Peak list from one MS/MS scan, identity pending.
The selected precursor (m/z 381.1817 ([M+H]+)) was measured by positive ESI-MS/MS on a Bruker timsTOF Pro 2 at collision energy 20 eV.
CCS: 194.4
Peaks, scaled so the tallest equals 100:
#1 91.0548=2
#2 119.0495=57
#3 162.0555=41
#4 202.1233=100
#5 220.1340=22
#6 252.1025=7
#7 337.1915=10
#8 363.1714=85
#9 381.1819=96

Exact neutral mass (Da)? 380.1736
Which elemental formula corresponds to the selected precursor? C22H25N2O4+
Can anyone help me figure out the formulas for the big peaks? 363.1714 C22H23N2O3+; 202.1233 C13H16NO+; 119.0495 C8H7O+
Label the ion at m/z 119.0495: C8H7O+
In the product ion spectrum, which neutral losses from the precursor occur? H2O (water) to 363.1714
Any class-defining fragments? 91.0548 = benzyl/tropylium
Which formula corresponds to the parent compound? C22H24N2O4
Ring/double-bond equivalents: 12
Can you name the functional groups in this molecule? ester, amide, benzene ring, pyridine, piperidine
Annotated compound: [3-(piperidine-1-carbonyl)phenyl]methyl 2-oxo-1H,2H,5H,6H,7H-cyclopenta[b]pyridine-3-carboxylate
2D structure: O=C(OCc1cccc(C(=O)N2CCCCC2)c1)c1cc2c([nH]c1=O)CCC2
